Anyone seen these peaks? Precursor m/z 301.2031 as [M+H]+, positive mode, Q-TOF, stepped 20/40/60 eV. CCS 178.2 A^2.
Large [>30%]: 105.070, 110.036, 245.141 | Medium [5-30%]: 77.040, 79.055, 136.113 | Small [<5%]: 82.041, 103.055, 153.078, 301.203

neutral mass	300.1950
fragments	245.141 C13H17N4O+; 136.113 C9H14N+; 110.036 C4H4N3O+; 105.070 C8H9+; 77.040 C6H5+
neutral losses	C4H8 (butene) to 245.141
formula	C17H24N4O
groups	urea, benzene ring, pyrazole
smiles	Cc1ccccc1CN(C)C(=O)Nc1cnn(C(C)(C)C)c1
